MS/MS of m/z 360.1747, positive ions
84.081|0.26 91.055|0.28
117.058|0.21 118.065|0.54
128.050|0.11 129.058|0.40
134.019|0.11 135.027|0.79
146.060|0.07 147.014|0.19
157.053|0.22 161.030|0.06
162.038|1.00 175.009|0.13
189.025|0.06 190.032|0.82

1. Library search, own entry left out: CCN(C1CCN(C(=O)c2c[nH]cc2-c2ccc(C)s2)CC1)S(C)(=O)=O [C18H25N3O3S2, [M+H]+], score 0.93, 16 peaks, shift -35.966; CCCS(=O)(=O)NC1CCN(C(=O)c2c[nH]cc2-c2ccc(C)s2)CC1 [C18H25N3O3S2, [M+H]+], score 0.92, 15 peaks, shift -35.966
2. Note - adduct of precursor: [M+H]+
3. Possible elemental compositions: C12H25N9S2 (0.0 ppm), C19H25N3O2S (+1.9 ppm), C17H27FNO4P (+3.5 ppm), C10H25N5O9 (+6.1 ppm); 65 CHNOPSFCl formulas within 10 ppm
4. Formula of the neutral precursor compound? C19H25N3O2S
5. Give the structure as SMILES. Cc1ccc(-c2c[nH]cc2C(=O)N2CCC(NC(=O)C(C)C)CC2)s1
6. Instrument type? Bruker timsTOF Pro 2
7. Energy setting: 60 eV
8. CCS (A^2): 190.9
